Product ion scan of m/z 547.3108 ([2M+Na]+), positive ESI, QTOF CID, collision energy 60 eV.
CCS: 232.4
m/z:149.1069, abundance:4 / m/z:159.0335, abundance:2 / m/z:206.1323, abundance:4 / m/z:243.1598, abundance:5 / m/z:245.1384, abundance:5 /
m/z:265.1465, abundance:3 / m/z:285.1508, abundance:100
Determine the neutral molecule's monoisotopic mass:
262.1605
Composition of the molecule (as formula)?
C11H20F2N4O
Predicted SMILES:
C1C(N)C2(CCC2)CN1C(=O)NCC(F)(F)CN
